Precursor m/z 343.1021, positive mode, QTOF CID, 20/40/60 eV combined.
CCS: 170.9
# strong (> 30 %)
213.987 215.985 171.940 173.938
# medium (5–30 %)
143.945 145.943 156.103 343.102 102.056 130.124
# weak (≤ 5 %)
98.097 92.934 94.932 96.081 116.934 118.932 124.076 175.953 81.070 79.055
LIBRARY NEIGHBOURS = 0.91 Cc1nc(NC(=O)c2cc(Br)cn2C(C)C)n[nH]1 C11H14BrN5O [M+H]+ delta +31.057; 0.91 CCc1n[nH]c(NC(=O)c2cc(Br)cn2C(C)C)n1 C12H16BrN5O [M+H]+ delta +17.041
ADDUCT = [M+H]+
FORMULA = C15H23BrN2O2
SMILES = COCC1CCCN(C(=O)c2cc(Br)cn2C(C)C)C1
